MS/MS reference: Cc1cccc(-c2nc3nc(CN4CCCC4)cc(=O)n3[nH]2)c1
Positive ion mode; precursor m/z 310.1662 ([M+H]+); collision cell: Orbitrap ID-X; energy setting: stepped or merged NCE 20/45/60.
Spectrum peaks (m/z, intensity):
70.0650	7	C4H8N+
72.0807	2	C4H10N+
80.0494	4
84.0807	15	C5H10N+
96.0556	7
108.0807	25
118.0651	8
122.0349	3
136.0758	8
175.0981	7
211.0980	11	C12H11N4+
213.1136	17	C12H13N4+
239.0928	10	C13H11N4O+
241.1084	6	C13H13N4O+
292.1560	3	C17H18N5+
310.1663	100	C17H20N5O+
